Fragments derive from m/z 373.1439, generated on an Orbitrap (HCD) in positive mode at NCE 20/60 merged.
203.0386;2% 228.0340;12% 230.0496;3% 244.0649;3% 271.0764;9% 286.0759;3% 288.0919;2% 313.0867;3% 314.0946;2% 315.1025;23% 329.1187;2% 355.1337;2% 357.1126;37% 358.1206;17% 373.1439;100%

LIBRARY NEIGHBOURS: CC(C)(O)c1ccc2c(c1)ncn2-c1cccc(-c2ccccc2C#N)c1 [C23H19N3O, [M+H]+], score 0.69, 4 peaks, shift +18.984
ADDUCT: [M+H]+
CANDIDATE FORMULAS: C17H20N6O2S (-0.6 ppm), C15H14F2N10 (-1.3 ppm), C18H22F2O6 (-4.9 ppm); 53 CHNOPSFCl formulas within 5 ppm
FORMULA: C17H20N6O2S
FRAGMENTS: 358.1206 C16H18N6O2S+; 357.1126 C16H17N6O2S+; 315.1025 C14H15N6OS+; 271.0764 C12H11N6S+; 228.0340 C10H6N5S+
RDBE: 11
SMILES: CC(C)(O)c1cc2nc(-c3cnc(N)nc3)nc(N3CCOCC3)c2s1
